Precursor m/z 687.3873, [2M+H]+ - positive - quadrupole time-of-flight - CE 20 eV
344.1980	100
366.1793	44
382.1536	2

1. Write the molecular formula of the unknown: C19H25N3O3
2. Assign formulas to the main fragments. 344.1980 C19H26N3O3+
